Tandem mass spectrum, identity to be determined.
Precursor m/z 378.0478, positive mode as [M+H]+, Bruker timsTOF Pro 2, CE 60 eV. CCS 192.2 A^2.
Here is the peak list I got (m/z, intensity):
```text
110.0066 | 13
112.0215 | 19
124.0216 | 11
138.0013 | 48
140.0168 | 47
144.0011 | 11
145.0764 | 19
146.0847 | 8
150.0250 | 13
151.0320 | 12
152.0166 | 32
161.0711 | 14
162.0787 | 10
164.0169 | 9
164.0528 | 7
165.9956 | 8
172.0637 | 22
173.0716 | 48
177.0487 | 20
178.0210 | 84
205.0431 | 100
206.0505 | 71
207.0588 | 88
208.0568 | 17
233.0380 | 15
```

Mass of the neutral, [M+H]+ basis: 378.0478 - 1.0073 = 377.0405 Da
Taking C17H13ClFN3O2S from the 169 candidates at 10 ppm (+1.1 ppm error, RDBE 12).
Annotated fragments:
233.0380 C11H9N2O2S+, loss of C6H5ClFN
207.0588 C10H11N2OS+, loss of C7H3ClFNO
205.0431 C10H9N2OS+, loss of C7H5ClFNO
144.0011 C6H4ClFN+, loss of C11H10N2O2S
Annotated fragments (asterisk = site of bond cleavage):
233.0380 *C(=O)c1sc2nc3n(c(=O)c2c1C)CCC3
207.0588 *c1sc2nc3n(c(=O)c2c1C)CCC3
205.0431 *c1sc2nc3n(c(=O)c2c1C)CCC3
144.0011 *Nc1ccc(F)c(Cl)c1
Answer: C17H13ClFN3O2S, Cc1c(C(=O)Nc2ccc(F)c(Cl)c2)sc2nc3n(c(=O)c12)CCC3
Alternative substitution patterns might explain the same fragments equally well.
